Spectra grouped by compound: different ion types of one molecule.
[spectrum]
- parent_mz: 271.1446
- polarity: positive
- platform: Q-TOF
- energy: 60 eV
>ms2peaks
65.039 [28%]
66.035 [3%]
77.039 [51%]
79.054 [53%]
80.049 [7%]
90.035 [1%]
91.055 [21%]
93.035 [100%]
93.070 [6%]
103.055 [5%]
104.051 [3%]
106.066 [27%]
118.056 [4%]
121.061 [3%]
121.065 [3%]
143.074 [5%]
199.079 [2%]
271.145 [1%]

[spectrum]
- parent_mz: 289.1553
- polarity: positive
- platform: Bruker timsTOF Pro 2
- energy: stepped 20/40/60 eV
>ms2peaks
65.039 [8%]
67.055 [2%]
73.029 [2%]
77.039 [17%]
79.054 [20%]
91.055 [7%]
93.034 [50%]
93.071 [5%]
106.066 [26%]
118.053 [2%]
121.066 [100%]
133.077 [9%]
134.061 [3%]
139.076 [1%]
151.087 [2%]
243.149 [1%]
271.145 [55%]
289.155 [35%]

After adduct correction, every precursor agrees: 288.1479 from 271.1446 as [M+H-H2O]+, 288.1480 from 289.1553 as [M+H]+.
Q: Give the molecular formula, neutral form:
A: C16H20N2O3
Q: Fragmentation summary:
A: from the [M+H-H2O]+ precursor, 106.066 C7H8N+, 93.035 C6H5O+, 79.054 C6H7+, 77.039 C6H5+, 65.039 C5H5+
Q: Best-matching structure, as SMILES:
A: CCc1cccc(C(=O)NC2C3CCC(C3)C2C(=O)O)n1
